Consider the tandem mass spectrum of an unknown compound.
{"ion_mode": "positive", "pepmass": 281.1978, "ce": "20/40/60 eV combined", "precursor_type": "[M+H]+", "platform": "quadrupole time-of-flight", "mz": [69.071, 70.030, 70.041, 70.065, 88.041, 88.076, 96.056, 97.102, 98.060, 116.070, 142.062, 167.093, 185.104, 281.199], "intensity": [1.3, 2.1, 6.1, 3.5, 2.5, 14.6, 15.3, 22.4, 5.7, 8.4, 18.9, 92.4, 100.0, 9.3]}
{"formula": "C14H24N4O2", "smiles": "CC1CCCCC1OCCNC(=O)C(C)n1cncn1"}
